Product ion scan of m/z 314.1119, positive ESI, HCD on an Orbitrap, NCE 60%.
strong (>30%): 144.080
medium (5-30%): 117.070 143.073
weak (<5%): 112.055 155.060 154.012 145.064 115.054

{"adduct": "[M+H]+", "formula": "C17H16FN3S", "fragments": "144.080 C10H10N+, 143.073 C10H9N+", "groups": "aniline nitrogen, benzene ring, indole, aryl fluoride", "smiles": "Fc1ccccc1NC(=S)NCCc1c[nH]c2ccccc12"}
